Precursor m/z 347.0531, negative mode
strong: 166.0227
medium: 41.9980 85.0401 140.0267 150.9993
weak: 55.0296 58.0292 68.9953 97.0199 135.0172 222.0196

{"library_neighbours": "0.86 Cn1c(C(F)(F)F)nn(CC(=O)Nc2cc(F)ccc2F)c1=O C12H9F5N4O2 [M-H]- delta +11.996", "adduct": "[M-H]-", "candidate_formulas": "C14H10F2N6OS (-0.3 ppm), C13H12ClF3N4O2 (+0.8 ppm), C10H22Cl2N4OS2 (-2.4 ppm), C12H16ClF3O6 (+4.7 ppm); 66 CHNOPSFCl formulas within 5 ppm", "formula": "C13H12ClF3N4O2", "groups": "amide; benzene ring; trifluoromethyl; aryl chloride", "smiles": "Cc1ccc(NC(=O)Cn2nc(C(F)(F)F)n(C)c2=O)cc1Cl", "instrument": "Orbitrap ID-X", "collision_energy": "NCE 60"}
